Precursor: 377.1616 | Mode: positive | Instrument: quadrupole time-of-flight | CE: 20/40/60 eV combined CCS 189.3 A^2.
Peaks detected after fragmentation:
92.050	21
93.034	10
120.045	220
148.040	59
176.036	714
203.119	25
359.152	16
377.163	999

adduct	[M+H]+
formula	C21H20N4O3
smiles	Cc1cc(C)cc(-n2nc(C)cc2NC(=O)c2cccc3c2oc(=O)n3C)c1
